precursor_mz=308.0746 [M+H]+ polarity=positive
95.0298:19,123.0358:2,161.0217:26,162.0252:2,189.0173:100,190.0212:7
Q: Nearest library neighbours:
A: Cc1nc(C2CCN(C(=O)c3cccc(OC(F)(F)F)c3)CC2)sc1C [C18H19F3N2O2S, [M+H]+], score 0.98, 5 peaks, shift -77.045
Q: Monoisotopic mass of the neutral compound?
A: 307.0668
Q: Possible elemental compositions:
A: C12H12F3NO5 (+1.8 ppm), C8H17ClF2N3O3P (+3.0 ppm), C9H14ClN5O5 (-3.3 ppm), C13H11F2N5S (-9.8 ppm); 63 CHNOPSFCl formulas within 10 ppm
Q: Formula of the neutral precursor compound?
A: C12H12F3NO5
Q: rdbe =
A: 6
Q: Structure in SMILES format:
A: CC(O)(CNC(=O)c1cccc(OC(F)(F)F)c1)C(=O)O
Q: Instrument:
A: Bruker timsTOF Pro 2
Q: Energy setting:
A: 40 eV
Q: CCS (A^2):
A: 164.7
